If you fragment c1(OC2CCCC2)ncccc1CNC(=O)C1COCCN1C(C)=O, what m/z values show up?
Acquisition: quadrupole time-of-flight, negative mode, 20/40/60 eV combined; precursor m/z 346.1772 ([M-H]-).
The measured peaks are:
94.0300  0.18
99.0570  0.03
123.0571  0.09
129.0673  0.59
154.0491  0.03
236.1049  0.48
278.1142  0.04
304.1673  1.00
346.1788  0.62
CCS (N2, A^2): 189.7
